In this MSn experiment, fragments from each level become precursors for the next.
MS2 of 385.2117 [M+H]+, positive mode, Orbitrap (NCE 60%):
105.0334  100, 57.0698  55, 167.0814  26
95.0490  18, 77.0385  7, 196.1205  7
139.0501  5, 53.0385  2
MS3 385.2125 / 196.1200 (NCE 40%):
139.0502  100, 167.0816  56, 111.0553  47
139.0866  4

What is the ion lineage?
C22H29N2O4+, minus C12H13O2 gives C10H16N2O2+
Empirical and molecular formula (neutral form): C22H28N2O4. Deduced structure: CCOc1cc(NC(=O)C(C)(C)C)c(OCC)cc1NC(=O)c1ccccc1.
